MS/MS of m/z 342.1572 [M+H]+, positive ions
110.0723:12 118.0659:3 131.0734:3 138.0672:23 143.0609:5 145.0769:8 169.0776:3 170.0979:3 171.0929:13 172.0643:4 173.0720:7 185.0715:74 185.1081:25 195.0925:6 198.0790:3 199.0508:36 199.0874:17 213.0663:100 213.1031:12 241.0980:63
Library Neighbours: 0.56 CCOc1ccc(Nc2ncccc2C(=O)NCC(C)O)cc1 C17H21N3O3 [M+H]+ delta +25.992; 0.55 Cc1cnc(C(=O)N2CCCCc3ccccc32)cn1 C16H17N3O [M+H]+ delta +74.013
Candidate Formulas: C16H24ClN3O3 (-2.0 ppm), C17H19N5O3 (+3.3 ppm), C15H16FN9 (-3.9 ppm); 43 CHNOPSFCl formulas within 10 ppm
Formula: C17H19N5O3
Precursor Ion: C17H20N5O3+
Smiles: COC(=O)c1c(NC(=O)CCCn2cncn2)c2ccccc2n1C
Instrument: Bruker timsTOF Pro 2
Collision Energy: 40 eV
Ccs: 179.5
